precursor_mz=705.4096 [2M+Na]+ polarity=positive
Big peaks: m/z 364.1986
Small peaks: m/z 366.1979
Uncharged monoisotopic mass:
341.2103
Top-ranked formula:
C20H27N3O2
SMILES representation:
COc1ccccc1C(NC(=O)N(C)Cc1ccncc1)C(C)(C)C
Which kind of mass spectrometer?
Bruker timsTOF Pro 2
Energy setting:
60 eV
Collision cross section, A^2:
256.3
